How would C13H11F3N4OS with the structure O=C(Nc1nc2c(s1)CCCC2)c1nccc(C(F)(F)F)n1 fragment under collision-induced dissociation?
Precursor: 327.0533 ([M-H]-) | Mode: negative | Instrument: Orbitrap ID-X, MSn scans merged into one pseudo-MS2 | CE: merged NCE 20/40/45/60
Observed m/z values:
**intense [above 30% of base peak]** 147.0173 327.0532
**moderate [5-30%]** 41.9981 50.0033 68.9957 77.0141 92.9958 124.0509
